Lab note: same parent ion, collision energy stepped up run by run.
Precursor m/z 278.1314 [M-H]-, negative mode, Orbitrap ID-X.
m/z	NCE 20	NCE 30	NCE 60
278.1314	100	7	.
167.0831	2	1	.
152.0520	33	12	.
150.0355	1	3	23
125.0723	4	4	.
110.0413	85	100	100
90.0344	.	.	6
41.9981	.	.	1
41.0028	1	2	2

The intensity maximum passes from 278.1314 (C14H17FN3O2-) at low energy to 110.0413 (C6H5FN-) at high energy.
Formula	C14H18FN3O2
Smiles	CCC1C(=O)NCCN1CC(=O)Nc1cccc(F)c1
